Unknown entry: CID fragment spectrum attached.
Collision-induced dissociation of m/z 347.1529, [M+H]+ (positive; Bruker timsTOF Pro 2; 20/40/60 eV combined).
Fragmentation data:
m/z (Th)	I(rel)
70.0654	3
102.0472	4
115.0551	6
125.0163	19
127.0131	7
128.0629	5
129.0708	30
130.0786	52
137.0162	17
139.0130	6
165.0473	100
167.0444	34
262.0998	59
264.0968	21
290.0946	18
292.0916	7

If [M+H]+ is correct, the neutral compound is 347.1529 - 1.0073 = 346.1456 Da.
Mass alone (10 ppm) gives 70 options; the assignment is C19H23ClN2O2, error +2.4 ppm, RDBE 9.
Reading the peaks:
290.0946 C16H17ClNO2+, loss of C3H7N
262.0998 C15H17ClNO+, loss of C4H7NO
165.0473 C10H10Cl+, loss of C9H14N2O2
137.0162 C8H6Cl+, loss of C11H18N2O2
130.0786 C10H10+, loss of C9H14ClN2O2
129.0708 C10H9+, loss of C9H15ClN2O2
125.0163 C7H6Cl+, loss of C12H18N2O2; chlorobenzyl
Fragment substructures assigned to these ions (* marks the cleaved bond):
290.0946 *C(=O)C1CCCN1C(=O)C1(c2cccc(Cl)c2)CCC1
262.0998 *C1CCCN1C(=O)C1(c2cccc(Cl)c2)CCC1
165.0473 *C1(c2cccc(Cl)c2)CCC1
130.0786 *c1cccc(C2(*)CCC2)c1
This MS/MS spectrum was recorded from O=C(NC1CC1)C1CCCN1C(=O)C1(c2cccc(Cl)c2)CCC1, which has the formula C19H23ClN2O2.
